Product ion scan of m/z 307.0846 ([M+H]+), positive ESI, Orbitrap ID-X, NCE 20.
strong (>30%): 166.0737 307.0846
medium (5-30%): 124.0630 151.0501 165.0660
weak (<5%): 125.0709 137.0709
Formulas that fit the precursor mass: C8H14F4N4O2S (-0.1 ppm), C15H15ClN2O3 (+0.7 ppm), C8H21Cl2N4O2P (-1.9 ppm), C9H19FO8S (-3.7 ppm), C13H19FO3S2 (+4.4 ppm); 33 CHNOPSFCl formulas within 5 ppm. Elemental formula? C15H15ClN2O3. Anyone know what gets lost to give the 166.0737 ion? C7H6ClO. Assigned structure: c1(C)cc(Cl)ccc1OCC(=O)Nc1ccc(OC)nc1.
